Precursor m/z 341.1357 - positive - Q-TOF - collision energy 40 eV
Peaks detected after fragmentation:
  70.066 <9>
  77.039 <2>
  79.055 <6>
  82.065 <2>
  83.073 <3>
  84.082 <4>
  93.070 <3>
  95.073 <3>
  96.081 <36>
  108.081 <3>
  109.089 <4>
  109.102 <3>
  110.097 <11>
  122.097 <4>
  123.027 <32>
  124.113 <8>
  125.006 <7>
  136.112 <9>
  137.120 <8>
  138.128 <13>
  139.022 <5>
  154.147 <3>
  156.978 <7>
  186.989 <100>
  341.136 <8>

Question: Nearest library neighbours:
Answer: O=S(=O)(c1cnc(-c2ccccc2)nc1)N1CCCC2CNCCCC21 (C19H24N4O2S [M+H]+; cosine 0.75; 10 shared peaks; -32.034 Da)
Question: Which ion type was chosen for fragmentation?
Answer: [M+H]+
Question: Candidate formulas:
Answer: C16H24N2O2S2 (+1.5 ppm), C11H16F4N6O2 (+3.9 ppm), C11H25ClN6S2 (+4.0 ppm), C12H21F5O5 (-7.3 ppm); 66 CHNOPSFCl formulas within 10 ppm
Question: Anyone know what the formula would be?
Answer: C16H24N2O2S2
Question: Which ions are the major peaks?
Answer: 186.989 C7H7O2S2+, 123.027 C7H7S+, 96.081 C6H10N+
Question: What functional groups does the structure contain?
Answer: secondary amine; sulfonamide; thioether; benzene ring; piperidine
Question: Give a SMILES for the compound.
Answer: CSc1ccccc1S(=O)(=O)N1CCCC2CNCCCC21
